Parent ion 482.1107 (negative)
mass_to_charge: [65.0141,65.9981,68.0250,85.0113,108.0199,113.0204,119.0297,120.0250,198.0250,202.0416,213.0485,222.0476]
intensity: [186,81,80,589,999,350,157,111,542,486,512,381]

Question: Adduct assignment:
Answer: [M+HCOO]-
Question: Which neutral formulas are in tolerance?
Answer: C22H17F2N5OS (+0.7 ppm), C13H26ClFN3O8P (-1.2 ppm), C11H20ClF4N9OS (-2.6 ppm), C23H20ClN3O4 (-4.0 ppm); 121 CHNOPSFCl formulas within 5 ppm
Question: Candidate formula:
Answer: C22H17F2N5OS
Question: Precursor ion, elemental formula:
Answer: C23H18F2N5O3S-
Question: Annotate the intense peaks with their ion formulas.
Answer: 113.0204 C6H3F2-; 108.0199 C4H2N3O-; 65.0141 C3HN2-
Question: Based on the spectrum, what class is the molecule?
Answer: Benzene and substituted derivatives / Phenylpropanes
Question: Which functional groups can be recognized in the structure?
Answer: alcohol; nitrile; benzene ring; thiazole; aryl fluoride
Question: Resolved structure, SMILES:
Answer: CC(c1nc(-c2ccc(C#N)cc2)cs1)C(O)(Cn1cncn1)c1cc(F)ccc1F
Question: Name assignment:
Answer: Isavuconazole
Question: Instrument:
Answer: Orbitrap ID-X
Question: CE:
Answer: 60% (normalized)
